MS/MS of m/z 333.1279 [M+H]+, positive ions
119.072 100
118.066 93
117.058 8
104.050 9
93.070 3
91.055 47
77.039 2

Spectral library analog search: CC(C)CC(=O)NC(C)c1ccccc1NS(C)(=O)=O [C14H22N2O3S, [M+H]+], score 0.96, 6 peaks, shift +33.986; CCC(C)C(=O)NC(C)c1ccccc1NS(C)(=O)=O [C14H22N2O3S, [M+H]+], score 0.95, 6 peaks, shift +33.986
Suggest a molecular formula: C17H20N2O3S
Fragment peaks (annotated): 118.066 C8H8N+; 104.050 C7H6N+; 91.055 C7H7+
How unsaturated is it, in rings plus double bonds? 9
Proposed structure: Cc1cccc(C(=O)NC(C)c2ccccc2NS(C)(=O)=O)c1
What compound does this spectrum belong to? N-[1-(2-methanesulfonamidophenyl)ethyl]-3-methylbenzamide
Instrument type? Bruker timsTOF Pro 2
CE: 60 eV
Collision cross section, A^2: 178.7
